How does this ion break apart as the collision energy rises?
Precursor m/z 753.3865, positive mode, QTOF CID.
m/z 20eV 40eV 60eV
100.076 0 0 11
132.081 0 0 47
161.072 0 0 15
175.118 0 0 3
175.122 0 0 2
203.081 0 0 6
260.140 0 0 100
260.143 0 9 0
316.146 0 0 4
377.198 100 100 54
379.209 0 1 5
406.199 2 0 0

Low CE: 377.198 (C22H25N4O2+) most intense. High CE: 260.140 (C14H18N3O2+) most intense.
- Ionized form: [2M+H]+
- Molecular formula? C22H24N4O2
- Which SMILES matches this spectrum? Cc1[nH]c(=O)c(C#N)c(C)c1CCC(=O)NCCCn1ccc2ccccc21
- Assigned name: 3-(5-cyano-2,4-dimethyl-6-oxo-1,6-dihydropyridin-3-yl)-N-[3-(1H-indol-1-yl)propyl]propanamide
